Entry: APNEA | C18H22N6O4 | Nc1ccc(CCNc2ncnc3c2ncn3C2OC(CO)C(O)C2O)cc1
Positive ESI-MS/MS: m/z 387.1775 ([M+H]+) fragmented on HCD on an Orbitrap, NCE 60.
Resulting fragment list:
Intense (>30%):
120.0805 [C8H10N+]
Moderate (5-30%):
136.0615 [C5H6N5+]
Faint (<5%):
103.0539 [C8H7+]
